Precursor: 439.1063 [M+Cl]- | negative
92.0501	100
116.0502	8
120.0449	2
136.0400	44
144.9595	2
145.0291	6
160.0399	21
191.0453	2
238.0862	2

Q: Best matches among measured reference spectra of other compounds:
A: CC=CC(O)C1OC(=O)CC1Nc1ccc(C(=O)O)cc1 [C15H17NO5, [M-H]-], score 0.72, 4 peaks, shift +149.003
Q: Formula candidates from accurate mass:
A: C23H20N2O5 (-0.8 ppm), C15H24N4O7S (+0.8 ppm), C16H25F4O5P (-1.7 ppm), C18H20F4N2O4 (+2.4 ppm); 84 CHNOPSFCl formulas within 5 ppm
Q: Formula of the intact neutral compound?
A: C23H20N2O5
Q: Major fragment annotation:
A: 160.0399 C9H6NO2-, 136.0400 C7H6NO2-, 92.0501 C6H6N-
Q: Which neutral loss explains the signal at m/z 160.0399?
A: C14H14ClNO3
Q: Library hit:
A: bentiromide
Q: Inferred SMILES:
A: O=C(O)c1ccc(NC(=O)C(Cc2ccc(O)cc2)NC(=O)c2ccccc2)cc1
Q: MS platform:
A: Orbitrap ID-X
Q: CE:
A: NCE 60
